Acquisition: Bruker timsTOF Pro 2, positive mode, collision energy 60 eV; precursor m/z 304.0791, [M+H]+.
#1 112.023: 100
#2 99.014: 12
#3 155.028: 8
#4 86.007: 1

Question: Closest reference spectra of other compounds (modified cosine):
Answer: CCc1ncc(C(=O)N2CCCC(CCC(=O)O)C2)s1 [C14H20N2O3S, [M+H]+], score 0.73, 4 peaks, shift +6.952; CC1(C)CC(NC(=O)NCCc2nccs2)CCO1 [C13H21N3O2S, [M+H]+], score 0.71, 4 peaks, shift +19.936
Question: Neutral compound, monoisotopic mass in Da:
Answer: 303.0711
Question: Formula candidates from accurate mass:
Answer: C11H17N3O3S2 (+2.3 ppm), C8H13ClF3N5O2 (+2.8 ppm), C16H11F2NO3 (+3.7 ppm), C10H14ClN5O4 (-5.3 ppm); 48 CHNOPSFCl formulas within 10 ppm
Question: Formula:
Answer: C11H17N3O3S2
Question: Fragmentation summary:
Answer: 155.028 C6H7N2OS+; 112.023 C5H6NS+; 99.014 C4H5NS+
Question: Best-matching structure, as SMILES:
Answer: CC1CS(=O)(=O)CCN1C(=O)NCCc1nccs1
